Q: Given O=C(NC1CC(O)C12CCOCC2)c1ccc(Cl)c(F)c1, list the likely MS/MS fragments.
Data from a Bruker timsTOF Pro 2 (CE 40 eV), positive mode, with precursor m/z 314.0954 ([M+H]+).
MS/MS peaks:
77.0394	4
79.0547	2
93.0705	3
95.0864	2
105.0704	5
128.9905	24
156.9855	100
174.0118	2
CCS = 169.7
